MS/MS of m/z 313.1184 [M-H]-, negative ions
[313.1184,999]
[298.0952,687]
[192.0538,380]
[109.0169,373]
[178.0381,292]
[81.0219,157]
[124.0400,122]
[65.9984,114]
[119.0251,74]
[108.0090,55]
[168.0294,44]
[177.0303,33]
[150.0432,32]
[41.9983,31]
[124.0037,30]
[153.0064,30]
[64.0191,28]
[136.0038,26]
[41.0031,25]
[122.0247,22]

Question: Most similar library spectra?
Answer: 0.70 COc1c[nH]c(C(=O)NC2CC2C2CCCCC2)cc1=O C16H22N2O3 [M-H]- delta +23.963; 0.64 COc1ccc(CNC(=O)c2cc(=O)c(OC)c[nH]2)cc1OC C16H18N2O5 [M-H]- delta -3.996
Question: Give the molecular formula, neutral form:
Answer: C17H18N2O4
Question: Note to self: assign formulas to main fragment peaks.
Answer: 298.0952 C16H14N2O4-, 192.0538 C9H8N2O3-, 178.0381 C8H6N2O3-, 124.0400 C6H6NO2-, 119.0251 C6H3N2O-, 109.0169 C5H3NO2-, 81.0219 C4H3NO-, 65.9984 C3NO-
Question: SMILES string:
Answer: COc1c[nH]c(C(=O)N2CCOC(c3ccccc3)C2)cc1=O
Question: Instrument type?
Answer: Orbitrap ID-X, MSn scans merged into one pseudo-MS2
Question: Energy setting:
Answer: NCE 20/40/45/60 merged
